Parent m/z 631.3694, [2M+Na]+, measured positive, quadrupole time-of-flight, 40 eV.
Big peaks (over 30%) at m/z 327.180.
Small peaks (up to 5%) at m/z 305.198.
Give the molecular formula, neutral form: C16H24N4O2. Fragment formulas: 327.180 C16H24N4NaO2+.
